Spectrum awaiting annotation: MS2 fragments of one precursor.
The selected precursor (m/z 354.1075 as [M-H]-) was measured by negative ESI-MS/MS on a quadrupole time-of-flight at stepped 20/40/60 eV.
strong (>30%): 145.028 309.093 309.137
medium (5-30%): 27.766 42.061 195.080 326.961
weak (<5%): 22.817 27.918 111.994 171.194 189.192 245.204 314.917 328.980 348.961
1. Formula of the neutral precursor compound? C16H16F3N3O3
2. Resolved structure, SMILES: Cn1cc(OC2COCC2NC(=O)Cc2cc(F)c(F)cc2F)cn1
3. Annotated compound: N-[(3S,4S)-4-[(1-methyl-1H-pyrazol-4-yl)oxy]oxolan-3-yl]-2-(2,4,5-trifluorophenyl)acetamide
